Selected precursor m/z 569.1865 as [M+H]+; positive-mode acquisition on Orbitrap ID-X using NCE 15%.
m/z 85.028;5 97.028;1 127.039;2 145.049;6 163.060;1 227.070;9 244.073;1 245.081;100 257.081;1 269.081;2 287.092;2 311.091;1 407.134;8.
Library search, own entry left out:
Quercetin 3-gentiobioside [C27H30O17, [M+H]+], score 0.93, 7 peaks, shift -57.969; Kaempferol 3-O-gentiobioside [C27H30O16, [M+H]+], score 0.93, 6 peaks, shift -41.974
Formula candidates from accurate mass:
C26H32O14 (0.0 ppm), C25H31Cl2F5N4O (-0.5 ppm), C25H36Cl2F6OS (+4.2 ppm), C32H35ClFO2PS (+4.3 ppm), C30H32O9S (+4.4 ppm); 346 CHNOPSFCl formulas within 5 ppm
Empirical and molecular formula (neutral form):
C26H32O14
Precursor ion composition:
C26H33O14+
Natural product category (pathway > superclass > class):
Shikimates and Phenylpropanoids > Stilbenoids > Monomeric stilbenes
Predicted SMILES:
OCC1OC(Oc2cc(O)cc(C=Cc3ccc(OC4OC(CO)C(O)C(O)C4O)cc3O)c2)C(O)C(O)C1O
What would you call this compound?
Mulberroside A
Family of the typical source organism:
Moraceae
